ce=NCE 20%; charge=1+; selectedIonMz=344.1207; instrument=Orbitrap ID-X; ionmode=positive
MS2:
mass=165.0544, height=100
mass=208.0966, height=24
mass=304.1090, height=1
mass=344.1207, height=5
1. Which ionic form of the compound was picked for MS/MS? [M+H]+
2. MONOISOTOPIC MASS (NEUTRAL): 343.1144
3. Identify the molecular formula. C15H16F3N3O3
4. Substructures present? amide; methoxy; benzene ring; pyrazole; trifluoromethyl
5. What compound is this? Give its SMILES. COc1cc(OC)cc(C(=O)NCCn2ccc(C(F)(F)F)n2)c1
